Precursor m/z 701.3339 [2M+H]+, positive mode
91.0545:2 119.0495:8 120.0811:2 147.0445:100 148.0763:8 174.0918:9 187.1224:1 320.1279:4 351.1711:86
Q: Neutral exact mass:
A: 350.1630
Q: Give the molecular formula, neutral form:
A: C21H22N2O3
Q: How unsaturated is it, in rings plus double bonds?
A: 12
Q: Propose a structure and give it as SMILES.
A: CNC(=O)c1ccc(CN(C(=O)c2ccc3c(c2)COC3)C2CC2)cc1
Q: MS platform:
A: Bruker timsTOF Pro 2
Q: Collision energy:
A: 20/40/60 eV combined
Q: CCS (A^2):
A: 257.9
